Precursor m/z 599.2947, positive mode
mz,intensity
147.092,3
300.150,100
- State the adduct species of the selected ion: [2M+H]+
- Formula: C17H18FN3O
- Product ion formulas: 147.092 C9H11N2+
- Assigned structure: O=C(NCc1ccccc1F)N1CCCC1c1ccncc1
- Which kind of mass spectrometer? Bruker timsTOF Pro 2
- Energy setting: 40 eV
- CCS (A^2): 239.8
